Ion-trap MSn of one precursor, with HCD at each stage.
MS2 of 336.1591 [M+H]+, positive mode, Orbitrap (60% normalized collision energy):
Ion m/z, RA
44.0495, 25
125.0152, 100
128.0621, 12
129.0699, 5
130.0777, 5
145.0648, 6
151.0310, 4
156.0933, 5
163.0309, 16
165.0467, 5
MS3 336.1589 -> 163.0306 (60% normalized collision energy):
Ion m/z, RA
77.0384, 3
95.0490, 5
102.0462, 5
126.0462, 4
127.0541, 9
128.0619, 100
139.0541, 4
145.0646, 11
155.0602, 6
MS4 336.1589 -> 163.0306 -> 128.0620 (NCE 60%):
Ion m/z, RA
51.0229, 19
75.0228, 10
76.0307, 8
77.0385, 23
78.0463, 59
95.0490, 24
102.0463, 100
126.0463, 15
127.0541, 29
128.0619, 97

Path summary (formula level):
C16H23ClN5O+ -(C6H15N5O)-> C10H8Cl+ -(Cl)-> C10H8+
Neutral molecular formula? C16H22ClN5O. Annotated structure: CC(NCC1(c2ccc(Cl)cc2)CCOCC1)c1nnnn1C.
